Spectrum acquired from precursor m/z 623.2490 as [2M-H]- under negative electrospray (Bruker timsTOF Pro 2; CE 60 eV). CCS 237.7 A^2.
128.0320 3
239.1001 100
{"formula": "C15H18F2N2O3", "precursor_ion": "C30H35F4N4O6-", "fragments": "239.1001 C12H13F2N2O-", "smiles": "C(CC(=O)O)N1CCCCC1C(=O)Nc1cc(F)cc(F)c1", "name": "3-{2-[(3,5-difluorophenyl)carbamoyl]piperidin-1-yl}propanoic acid"}
